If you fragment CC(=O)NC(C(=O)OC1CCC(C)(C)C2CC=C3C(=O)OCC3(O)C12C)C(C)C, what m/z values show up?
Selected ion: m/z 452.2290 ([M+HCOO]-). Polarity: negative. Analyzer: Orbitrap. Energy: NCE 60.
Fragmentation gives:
strong (>30%): 125.024 [C6H5O3-] 140.072 [C7H10NO2-] 147.045 [C9H7O2-] 265.143 [C15H21O4-]
medium (5-30%): 44.998 [CHO2-] 112.077 [C6H10NO-] 191.107 [C12H15O2-] 247.133 [C15H19O3-]
